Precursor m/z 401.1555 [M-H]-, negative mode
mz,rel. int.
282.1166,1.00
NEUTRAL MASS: 402.1613
FORMULA: C21H26N2O4S
FRAGMENTS: 282.1166 C14H20NO3S-
SMILES: Cc1ccc(C)c(S(=O)(=O)NC2CCCC(OC(=O)Nc3ccccc3)C2)c1
INSTRUMENT: Orbitrap ID-X
COLLISION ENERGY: 20% (normalized)
